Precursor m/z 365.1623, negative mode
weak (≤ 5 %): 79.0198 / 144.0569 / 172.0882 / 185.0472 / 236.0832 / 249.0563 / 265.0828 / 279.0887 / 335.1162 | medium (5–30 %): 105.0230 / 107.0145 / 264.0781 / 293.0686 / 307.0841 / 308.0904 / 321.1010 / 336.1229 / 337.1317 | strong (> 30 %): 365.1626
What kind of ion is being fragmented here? [M-H]-. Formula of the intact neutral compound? C20H22N4O3. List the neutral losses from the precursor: C2H4 (ethylene) to 337.1317. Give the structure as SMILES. c1(NC(=O)c2ccc(OCC)c(OC)c2)ccc2nnc(C3CCC3)n2c1. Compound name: N-{3-cyclobutyl-[1,2,4]triazolo[4,3-a]pyridin-6-yl}-4-ethoxy-3-methoxybenzamide. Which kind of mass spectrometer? Bruker timsTOF Pro 2. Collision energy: stepped 20/40/60 eV. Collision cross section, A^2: 201.1.
